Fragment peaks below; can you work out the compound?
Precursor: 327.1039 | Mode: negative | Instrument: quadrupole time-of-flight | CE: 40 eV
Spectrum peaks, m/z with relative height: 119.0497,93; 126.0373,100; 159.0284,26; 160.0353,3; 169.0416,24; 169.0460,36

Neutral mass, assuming [M-H]-: 327.1039 + 1.0073 = 328.1112 Da.
We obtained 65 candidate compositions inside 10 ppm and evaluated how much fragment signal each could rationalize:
C10H19F2N4O4P -0.1 ppm, 100%
C9H15F3N6O4 +1.5 ppm, 100%
C15H16N6OS +1.7 ppm, 100%
C12H14F2N6O3 +5.0 ppm, 100%
Equal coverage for C15H16N6OS and C9H15F3N6O4 in the MS/MS; the formula we report is C15H16N6OS (+1.7 ppm, RDBE 11).
Fragment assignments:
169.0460 C7H9N2OS-, loss of C8H6N4
126.0373 C6H8NS-, loss of C9H7N5O
119.0497 C8H7O-, loss of C7H8N6S
Suggested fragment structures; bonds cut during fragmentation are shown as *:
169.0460 *NC(=O)c1cnc(CCC)s1
126.0373 *c1cnc(CCC)s1
Annotation: CCCc1ncc(C(=O)NCc2ccc(-c3nnn[nH]3)cc2)s1, C15H16N6OS
